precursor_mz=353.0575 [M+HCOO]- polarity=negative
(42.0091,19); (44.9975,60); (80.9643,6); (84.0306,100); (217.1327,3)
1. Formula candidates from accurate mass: C9H13FN4O5S (+0.7 ppm), C17H9FN2O3 (-1.4 ppm), C12H10ClFN6O (+1.4 ppm), C8H11F2N6O3P (-1.7 ppm), C11H20Cl2F2OS (+4.2 ppm); 41 CHNOPSFCl formulas within 5 ppm
2. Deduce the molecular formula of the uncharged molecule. C12H10ClFN6O
3. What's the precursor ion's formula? C13H11ClFN6O3-
4. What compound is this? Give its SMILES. Nc1nnnn1NCc1ccc(-c2ccc(F)c(Cl)c2)o1
5. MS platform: Orbitrap ID-X
6. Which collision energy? NCE 60%
